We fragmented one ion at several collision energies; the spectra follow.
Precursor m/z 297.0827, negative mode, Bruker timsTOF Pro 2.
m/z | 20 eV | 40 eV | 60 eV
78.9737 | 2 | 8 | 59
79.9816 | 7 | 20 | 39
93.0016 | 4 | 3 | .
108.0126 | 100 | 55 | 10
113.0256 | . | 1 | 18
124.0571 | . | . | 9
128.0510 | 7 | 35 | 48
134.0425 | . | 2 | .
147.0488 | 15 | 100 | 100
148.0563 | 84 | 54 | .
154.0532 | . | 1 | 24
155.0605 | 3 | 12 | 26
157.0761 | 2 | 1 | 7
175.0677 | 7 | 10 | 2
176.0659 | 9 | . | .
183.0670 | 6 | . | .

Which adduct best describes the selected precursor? [M-H]-. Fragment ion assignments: 175.0677 C10H8FN2-; 108.0126 C2H6NO2S-; 79.9816 H2NO2S-; 78.9737 HNO2S-. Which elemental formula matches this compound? C12H15FN4O2S. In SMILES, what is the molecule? N(Cc1cn(-c2c(C)cccc2F)nn1)S(=O)(=O)CC.
